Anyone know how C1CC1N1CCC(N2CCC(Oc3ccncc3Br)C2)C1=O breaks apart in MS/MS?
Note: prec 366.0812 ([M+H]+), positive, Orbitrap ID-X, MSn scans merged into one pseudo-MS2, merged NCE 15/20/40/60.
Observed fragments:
     ProductMz  Intensity [%]
       41.0386              8
       42.0338              3
       68.0494              8
       69.0572              6
       69.0698              6
       70.0650             30
       80.0494              3
       96.0807             53
       98.0963              9
      108.0807              5
      165.1387              3
      193.1335            100
